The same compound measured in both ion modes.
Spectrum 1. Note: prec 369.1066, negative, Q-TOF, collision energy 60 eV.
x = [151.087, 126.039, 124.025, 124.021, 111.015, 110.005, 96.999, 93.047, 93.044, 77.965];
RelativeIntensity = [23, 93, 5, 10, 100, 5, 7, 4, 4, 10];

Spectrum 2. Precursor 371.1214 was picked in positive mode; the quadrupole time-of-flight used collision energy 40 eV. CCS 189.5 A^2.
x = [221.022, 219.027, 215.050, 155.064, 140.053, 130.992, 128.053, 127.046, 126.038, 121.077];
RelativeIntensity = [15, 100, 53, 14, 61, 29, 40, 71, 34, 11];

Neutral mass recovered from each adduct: 370.1139 from 369.1066 as [M-H]-, 370.1141 from 371.1214 as [M+H]+.
Q: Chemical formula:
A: C15H22N4O3S2
Q: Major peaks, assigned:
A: from the [M-H]- precursor, 151.087 C8H11N2O-; 126.039 C6H8NS-; 124.021 C6H6NS-; 111.015 C5H5NS-; 77.965 NO2S-
Q: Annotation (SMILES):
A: Cc1csc(C(C)CNS(=O)(=O)c2cnn(C3CCOCC3)c2)n1
